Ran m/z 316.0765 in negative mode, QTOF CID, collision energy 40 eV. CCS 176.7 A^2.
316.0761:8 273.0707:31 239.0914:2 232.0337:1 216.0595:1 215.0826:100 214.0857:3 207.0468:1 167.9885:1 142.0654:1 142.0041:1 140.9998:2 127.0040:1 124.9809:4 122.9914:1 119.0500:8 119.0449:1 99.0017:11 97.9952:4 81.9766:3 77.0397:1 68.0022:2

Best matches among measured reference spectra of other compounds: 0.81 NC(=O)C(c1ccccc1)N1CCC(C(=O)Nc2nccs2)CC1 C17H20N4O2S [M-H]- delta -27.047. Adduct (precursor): [M-H]-. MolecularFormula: C15H15N3O3S. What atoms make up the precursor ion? C15H14N3O3S-. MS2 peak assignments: 273.0707 C14H13N2O2S-, 124.9809 C4HN2OS-, 119.0500 C8H7O-, 99.0017 C3H3N2S-, 97.9952 C3H2N2S-, 81.9766 C3NS-. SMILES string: s1cc(C(N)=O)nc1NC(=O)C1(c2ccccc2)CCCO1.
